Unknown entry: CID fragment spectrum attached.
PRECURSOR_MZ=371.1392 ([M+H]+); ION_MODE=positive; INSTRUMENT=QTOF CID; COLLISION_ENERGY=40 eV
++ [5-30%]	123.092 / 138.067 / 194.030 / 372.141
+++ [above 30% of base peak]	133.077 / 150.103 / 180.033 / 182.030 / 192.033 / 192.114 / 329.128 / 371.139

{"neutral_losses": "C2H2O (ketene) to 329.128", "formula": "C18H19ClN6O", "smiles": "CC(=O)Nc1c[nH]nc1C1CCCN(c2ncnc3cc(Cl)ccc23)C1"}
